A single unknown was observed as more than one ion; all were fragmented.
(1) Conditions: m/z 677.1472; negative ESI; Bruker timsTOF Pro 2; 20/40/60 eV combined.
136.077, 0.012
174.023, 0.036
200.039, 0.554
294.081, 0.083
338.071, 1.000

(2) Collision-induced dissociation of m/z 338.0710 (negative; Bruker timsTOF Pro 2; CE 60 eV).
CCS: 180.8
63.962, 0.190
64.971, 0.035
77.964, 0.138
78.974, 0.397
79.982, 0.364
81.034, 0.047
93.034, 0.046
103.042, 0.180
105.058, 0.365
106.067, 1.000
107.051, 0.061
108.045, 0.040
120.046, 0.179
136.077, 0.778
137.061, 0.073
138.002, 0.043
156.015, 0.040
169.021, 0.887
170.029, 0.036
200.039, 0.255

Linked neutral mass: 339.0772 from 677.1472 as [2M-H]-, 339.0783 from 338.0710 as [M-H]-
Write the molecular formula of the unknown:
C15H17NO6S
What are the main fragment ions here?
from the [M-H]- precursor, 200.039 C8H10NO3S-, 169.021 C7H7NO2S-, 79.982 H2NO2S-, 78.974 HNO2S-, 63.962 O2S-
Connectivity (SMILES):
COCc1cc(C(=O)O)cc(S(=O)(=O)NCc2ccoc2C)c1
Title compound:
3-(methoxymethyl)-5-{[(2-methylfuran-3-yl)methyl]sulfamoyl}benzoic acid
